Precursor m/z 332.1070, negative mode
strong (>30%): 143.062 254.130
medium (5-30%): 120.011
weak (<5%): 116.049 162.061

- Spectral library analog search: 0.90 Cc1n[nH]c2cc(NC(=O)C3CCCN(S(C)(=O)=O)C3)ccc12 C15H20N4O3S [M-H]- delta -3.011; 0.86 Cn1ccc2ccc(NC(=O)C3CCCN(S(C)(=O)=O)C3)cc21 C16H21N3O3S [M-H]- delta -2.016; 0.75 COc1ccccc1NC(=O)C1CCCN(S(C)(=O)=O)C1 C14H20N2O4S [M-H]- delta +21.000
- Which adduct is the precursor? [M-H]-
- How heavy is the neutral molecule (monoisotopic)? 333.1147
- Suggest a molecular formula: C16H19N3O3S
- Proposed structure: CS(=O)(=O)N1CCCC(C(=O)Nc2cnc3ccccc3c2)C1
- Which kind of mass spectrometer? Bruker timsTOF Pro 2
- CE: 40 eV
- Collision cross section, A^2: 189.0
